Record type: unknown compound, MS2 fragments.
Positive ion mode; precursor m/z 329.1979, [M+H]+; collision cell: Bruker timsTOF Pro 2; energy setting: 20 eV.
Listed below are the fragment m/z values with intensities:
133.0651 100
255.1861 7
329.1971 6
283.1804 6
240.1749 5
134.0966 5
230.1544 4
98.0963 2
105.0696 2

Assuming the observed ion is [M+H]+, M is 329.1979 - 1.0073 = 328.1906 Da.
Taking C18H24N4O2 from the 29 candidates at 10 ppm (+2.1 ppm error, RDBE 9).
Proposed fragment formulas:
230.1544 C15H20NO+, loss of C3H5N3O
134.0966 C9H12N+, loss of C9H13N3O2
133.0651 C9H9O+, loss of C9H16N4O
Substructures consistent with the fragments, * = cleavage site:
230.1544 *C1CCCCC1NC(=O)c1ccc(C)cc1C
133.0651 *C(=O)c1ccc(C)cc1C
The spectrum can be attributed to N-[(1S,2R)-2-[4-(hydroxymethyl)-1H-1,2,3-triazol-1-yl]cyclohexyl]-2,4-dimethylbenzamide, C18H24N4O2, Cc1ccc(C(=O)NC2CCCCC2n2cc(CO)nn2)c(C)c1.
